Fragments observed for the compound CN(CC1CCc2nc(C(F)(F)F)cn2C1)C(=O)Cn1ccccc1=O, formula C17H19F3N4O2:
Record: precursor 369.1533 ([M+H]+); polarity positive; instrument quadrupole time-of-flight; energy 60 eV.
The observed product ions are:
strong (>30%): 80.0495 108.0447
medium (5-30%): 78.0340 136.0401
weak (<5%): 163.0676 183.0733
